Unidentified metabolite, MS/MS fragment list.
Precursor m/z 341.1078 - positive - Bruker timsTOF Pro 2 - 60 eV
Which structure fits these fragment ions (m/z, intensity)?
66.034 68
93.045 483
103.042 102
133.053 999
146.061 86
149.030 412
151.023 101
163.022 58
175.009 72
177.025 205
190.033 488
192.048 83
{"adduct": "[M+H]+", "formula": "C17H16N4O2S", "smiles": "c1cncc(CN(C)C(=O)c2cnc(-c3ccc(OC)cc3)s2)n1"}
